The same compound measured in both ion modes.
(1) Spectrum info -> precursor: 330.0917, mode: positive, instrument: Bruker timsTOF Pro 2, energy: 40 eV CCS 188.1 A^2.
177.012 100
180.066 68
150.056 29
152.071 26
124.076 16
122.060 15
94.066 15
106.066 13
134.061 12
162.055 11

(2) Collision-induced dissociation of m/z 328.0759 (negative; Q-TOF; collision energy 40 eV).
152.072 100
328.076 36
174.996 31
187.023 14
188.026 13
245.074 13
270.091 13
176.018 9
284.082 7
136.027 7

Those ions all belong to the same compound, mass 329.0844 from 330.0917 as [M+H]+, 329.0832 from 328.0759 as [M-H]-.
1. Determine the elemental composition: C16H15N3O3S
2. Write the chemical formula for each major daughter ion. from the [M+H]+ precursor, 180.066 C9H10NO3+, 177.012 C8H5N2OS+, 152.071 C8H10NO2+, 150.056 C8H8NO2+, 124.076 C7H10NO+
3. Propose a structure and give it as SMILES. O=C(Nc1ccc2ncsc2c1)c1coc(C2CCOCC2)n1
